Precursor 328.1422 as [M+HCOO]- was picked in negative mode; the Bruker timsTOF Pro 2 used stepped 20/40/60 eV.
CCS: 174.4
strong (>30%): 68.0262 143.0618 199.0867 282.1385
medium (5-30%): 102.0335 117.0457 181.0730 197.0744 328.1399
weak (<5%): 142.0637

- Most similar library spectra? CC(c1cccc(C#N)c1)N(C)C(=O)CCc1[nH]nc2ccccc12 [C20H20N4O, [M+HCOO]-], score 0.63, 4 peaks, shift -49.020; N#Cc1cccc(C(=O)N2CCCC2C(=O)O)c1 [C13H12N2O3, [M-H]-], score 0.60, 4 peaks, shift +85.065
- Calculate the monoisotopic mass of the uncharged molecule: 283.1433
- Formula: C15H17N5O
- Detected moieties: alcohol; aniline nitrogen; nitrile; benzene ring; piperidine
- Please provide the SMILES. N#Cc1ccc(N2CCCC(O)(Cn3ccnn3)C2)cc1
